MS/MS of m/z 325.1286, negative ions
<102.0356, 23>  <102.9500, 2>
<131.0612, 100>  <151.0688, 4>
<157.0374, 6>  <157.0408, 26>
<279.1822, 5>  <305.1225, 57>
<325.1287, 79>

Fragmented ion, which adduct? [M-H]-. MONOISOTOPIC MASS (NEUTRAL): 326.1354. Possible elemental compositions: C10H23N4O6P (+1.1 ppm), C15H17F3N4O (+1.3 ppm), C9H19FN6O6 (+2.7 ppm), C17H18N4O3 (-6.2 ppm); 49 CHNOPSFCl formulas within 10 ppm. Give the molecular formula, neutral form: C15H17F3N4O. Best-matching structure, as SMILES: C1(NC(=O)NCc2cccc(C#N)c2)CCN(CC(F)(F)F)C1. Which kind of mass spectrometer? Bruker timsTOF Pro 2. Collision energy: 20 eV. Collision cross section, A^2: 177.4.
